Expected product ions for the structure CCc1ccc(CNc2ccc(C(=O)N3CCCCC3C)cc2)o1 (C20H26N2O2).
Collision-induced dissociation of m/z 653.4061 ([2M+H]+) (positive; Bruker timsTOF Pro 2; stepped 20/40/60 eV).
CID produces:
ABUNDANT, >30%:
327.2074 [C20H27N2O2+] / 228.1025 [C14H14NO2+]
LESS ABUNDANT, 5-30%:
120.0450 [C7H6NO+] / 109.0652 [C7H9O+]
LOW ABUNDANCE, <5%:
126.0919 [C7H12NO+]
CCS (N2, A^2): 262.6
